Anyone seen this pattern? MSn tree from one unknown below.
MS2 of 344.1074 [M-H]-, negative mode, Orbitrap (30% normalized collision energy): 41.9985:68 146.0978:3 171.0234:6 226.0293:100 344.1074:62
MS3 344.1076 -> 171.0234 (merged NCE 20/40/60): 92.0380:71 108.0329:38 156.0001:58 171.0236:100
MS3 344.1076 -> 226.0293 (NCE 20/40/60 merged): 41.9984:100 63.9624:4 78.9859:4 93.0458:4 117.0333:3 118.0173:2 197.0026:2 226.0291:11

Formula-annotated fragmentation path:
C17H18N3O3S- -(C11H11NO)-> C6H7N2O2S-
C17H18N3O3S- -(C9H10)-> C8H8N3O3S-
Formula: C17H19N3O3S. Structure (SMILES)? CC1(c2ccccc2)CN(C(=O)Nc2ccc(S(C)(=O)=O)cn2)C1.
